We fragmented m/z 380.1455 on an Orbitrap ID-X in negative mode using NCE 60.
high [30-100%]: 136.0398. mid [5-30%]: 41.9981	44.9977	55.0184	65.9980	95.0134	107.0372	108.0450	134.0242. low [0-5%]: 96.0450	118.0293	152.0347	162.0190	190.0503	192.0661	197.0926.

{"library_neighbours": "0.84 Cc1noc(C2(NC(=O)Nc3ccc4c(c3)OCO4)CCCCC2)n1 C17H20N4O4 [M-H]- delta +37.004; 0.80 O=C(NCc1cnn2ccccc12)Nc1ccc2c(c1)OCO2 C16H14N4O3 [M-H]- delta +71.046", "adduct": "[M+HCOO]-", "formula": "C16H21N3O5", "diagnostic_ions": "41.9981 = cyanate", "smiles": "CC(C(=O)Nc1ccc2c(c1)OCO2)N1CCCC(O)(C(N)=O)C1"}
